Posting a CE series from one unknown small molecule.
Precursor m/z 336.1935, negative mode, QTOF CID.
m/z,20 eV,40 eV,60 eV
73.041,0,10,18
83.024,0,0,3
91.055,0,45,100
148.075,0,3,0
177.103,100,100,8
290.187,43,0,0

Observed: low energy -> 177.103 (C10H13N2O-) base peak; high energy -> 91.055 (C7H7-) base peak.
Note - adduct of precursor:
[M+HCOO]-
Fragmentation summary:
290.187 C16H24N3O2-; 177.103 C10H13N2O-; 91.055 C7H7-; 73.041 C2H5N2O-
Empirical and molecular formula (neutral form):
C16H25N3O2
Top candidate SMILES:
CC(C)C(C)NC(=O)NCC(=O)NCCc1ccccc1
